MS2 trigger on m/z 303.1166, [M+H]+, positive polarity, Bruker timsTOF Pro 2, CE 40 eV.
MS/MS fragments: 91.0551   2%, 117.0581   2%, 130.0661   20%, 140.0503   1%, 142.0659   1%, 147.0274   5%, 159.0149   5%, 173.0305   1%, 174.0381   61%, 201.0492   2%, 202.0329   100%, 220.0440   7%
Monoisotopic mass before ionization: 302.1089. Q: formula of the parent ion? C16H19N2O2S+. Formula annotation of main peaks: 202.0329 C11H8NOS+, 174.0381 C10H8NS+, 159.0149 C9H5NS+. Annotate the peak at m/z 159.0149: C9H5NS+. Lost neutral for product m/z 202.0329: C5H11NO. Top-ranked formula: C16H18N2O2S. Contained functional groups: amide; benzene ring; morpholine; thiazole. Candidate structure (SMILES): O1CCN(C(=O)c2csc(-c3ccc(C)cc3)n2)CC1C.
